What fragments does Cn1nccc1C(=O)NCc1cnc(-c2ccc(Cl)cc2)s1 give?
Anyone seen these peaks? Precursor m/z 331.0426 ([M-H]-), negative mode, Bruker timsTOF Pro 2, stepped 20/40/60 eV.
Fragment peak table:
111.9855  29.1 / 166.0440  5.6 / 193.9832  52.4 / 194.0394  46.9 / 248.9901  17.3 / 331.0429  100.0
